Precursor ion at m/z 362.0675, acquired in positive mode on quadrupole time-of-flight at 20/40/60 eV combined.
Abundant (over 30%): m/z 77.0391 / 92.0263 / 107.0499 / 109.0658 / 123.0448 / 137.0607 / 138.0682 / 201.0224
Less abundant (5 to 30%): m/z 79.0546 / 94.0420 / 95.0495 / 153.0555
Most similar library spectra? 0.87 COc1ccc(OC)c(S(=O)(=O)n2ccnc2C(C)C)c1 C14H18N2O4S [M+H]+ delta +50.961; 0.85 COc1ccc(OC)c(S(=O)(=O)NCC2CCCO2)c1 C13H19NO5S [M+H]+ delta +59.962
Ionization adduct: [M+H]+
What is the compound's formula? C15H14F3NO4S
Calculated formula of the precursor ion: C15H15F3NO4S+
Main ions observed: 201.0224 C8H9O4S+; 95.0495 C6H7O+; 79.0546 C6H7+; 77.0391 C6H5+
List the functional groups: methoxy, aniline nitrogen, sulfonamide, benzene ring, trifluoromethyl
Can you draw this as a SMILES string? COc1ccc(OC)c(S(=O)(=O)Nc2ccccc2C(F)(F)F)c1
Q: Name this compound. 2,5-dimethoxy-N-[2-(trifluoromethyl)phenyl]benzene-1-sulfonamide
